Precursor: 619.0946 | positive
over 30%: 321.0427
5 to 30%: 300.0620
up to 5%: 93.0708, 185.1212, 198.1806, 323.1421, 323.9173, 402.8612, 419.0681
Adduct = [2M+Na]+
Formula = C14H10N4O2S
Smiles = Cc1ccn(Cc2nc(-c3ccsc3)no2)c(=O)c1C#N
Name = 4-methyl-2-oxo-1-{[3-(thiophen-3-yl)-1,2,4-oxadiazol-5-yl]methyl}-1,2-dihydropyridine-3-carbonitrile
Instrument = Bruker timsTOF Pro 2
Collision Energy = 20/40/60 eV combined
Ccs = 274.8
